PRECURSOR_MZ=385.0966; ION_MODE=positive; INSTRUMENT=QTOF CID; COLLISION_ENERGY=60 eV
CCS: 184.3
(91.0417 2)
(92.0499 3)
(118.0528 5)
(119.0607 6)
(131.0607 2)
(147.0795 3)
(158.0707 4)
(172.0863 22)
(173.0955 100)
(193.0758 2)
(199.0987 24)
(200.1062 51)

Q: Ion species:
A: [M+H]+
Q: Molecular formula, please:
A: C18H16N4O4S
Q: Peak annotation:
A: 199.0987 C11H11N4+, 172.0863 C10H10N3+, 158.0707 C9H8N3+, 92.0499 C6H6N+
Q: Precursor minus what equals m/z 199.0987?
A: C7H6O4S
Q: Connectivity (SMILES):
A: n12c(nnc1-c1cccc(NS(=O)(=O)c3cccc(C(=O)O)c3)c1)CCC2
